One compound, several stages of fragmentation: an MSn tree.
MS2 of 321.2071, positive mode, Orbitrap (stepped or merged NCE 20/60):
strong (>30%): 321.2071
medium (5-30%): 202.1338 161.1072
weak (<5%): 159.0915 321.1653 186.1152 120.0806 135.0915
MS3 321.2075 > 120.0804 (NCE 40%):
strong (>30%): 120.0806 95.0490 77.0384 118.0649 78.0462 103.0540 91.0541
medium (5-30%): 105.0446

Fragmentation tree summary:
C20H25N4+ -(C12H15N3)-> C8H10N+
Question: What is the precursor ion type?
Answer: [M+H]+
Question: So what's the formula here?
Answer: C20H24N4
Question: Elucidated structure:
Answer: c1ccc(N2CCN(c3nc(C4CC4)nc4c3CCC4)CC2)cc1
